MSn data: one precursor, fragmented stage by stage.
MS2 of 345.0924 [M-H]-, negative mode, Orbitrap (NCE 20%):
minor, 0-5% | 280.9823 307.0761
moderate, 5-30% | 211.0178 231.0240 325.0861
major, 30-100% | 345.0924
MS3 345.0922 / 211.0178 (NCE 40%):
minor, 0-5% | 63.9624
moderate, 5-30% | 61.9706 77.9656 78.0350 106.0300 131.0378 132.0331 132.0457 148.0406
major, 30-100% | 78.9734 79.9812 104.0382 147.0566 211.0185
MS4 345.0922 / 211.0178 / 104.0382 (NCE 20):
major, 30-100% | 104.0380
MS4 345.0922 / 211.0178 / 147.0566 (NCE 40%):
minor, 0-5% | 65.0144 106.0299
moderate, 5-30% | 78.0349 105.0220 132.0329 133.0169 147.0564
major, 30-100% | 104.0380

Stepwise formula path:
C14H18FN2O5S-, minus C6H11FO2 gives C8H7N2O3S-
formula	C14H19FN2O5S
smiles	CC(=O)Nc1cc(S(=O)(=O)NC(C)(C)CCC(=O)O)ccc1F
